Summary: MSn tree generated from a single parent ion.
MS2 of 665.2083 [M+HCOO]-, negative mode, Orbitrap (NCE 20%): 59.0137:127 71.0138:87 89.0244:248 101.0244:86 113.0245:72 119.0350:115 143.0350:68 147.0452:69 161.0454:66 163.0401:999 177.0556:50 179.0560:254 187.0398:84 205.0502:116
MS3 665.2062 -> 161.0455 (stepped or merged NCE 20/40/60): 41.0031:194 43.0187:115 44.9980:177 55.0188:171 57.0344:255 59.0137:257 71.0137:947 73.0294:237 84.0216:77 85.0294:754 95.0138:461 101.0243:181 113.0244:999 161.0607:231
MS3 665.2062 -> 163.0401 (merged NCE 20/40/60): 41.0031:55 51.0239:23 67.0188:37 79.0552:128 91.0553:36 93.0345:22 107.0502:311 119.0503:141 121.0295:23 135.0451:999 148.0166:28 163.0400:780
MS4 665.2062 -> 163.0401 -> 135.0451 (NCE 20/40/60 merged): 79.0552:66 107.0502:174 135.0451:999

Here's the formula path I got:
C31H37O16- -(C25H28O11)-> C6H9O5-
C31H37O16- -(C22H30O13)-> C9H7O3- -(CO)-> C8H7O2-
{"formula": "C30H36O14", "class": "Terpene glycosides", "smiles": "CC1=CC(=O)C2(OC3OC(C)C(O)C(O)C3OC(=O)C=Cc3ccccc3)C=COC(OC3OC(CO)C(O)C(O)C3O)C12"}
